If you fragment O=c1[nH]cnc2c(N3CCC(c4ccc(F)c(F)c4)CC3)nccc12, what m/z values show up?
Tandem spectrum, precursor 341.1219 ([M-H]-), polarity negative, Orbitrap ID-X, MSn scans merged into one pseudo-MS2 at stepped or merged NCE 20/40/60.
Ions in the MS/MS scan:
strong (>30%): 161.047 [C7H5N4O-] 341.122 [C18H15F2N4O-] 185.047 [C9H5N4O-] 173.047 [C8H5N4O-] 160.039 [C7H4N4O-] 187.062 [C9H7N4O-]
medium (5-30%): 146.036 [C7H4N3O-] 118.041 [C6H4N3-] 133.028 134.036 41.998 [CNO-] 159.044 [C8H5N3O-] 65.998 159.031 [C7H3N4O-] 130.041 [C7H4N3-]
weak (<5%): 142.041 172.052 [C9H6N3O-] 171.031 [C8H3N4O-] 117.033 [C6H3N3-] 145.028 [C7H3N3O-]
